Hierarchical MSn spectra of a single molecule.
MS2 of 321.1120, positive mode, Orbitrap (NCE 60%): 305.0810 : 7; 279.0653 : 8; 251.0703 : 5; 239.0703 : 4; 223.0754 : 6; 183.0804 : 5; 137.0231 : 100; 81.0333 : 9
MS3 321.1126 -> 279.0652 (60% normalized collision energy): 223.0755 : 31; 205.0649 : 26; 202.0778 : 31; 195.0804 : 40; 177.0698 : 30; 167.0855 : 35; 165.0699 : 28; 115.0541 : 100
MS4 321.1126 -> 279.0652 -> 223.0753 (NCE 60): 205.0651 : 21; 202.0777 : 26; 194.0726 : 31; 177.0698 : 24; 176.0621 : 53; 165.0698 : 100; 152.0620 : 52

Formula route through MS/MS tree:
C20H17O4+ -(C3H6)-> C17H11O4+ -(C2O2)-> C15H11O2+
Q: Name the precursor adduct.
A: [M+H]+
Q: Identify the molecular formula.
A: C20H16O4
Q: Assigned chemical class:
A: Phenylpropanoids and polyketides > Isoflavonoids > Pyranoisoflavonoids
Q: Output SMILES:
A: CC1(C)C=Cc2cc(-c3coc4cc(O)ccc4c3=O)ccc2O1
Q: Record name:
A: Corylin
Q: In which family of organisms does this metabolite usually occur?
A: Fabaceae
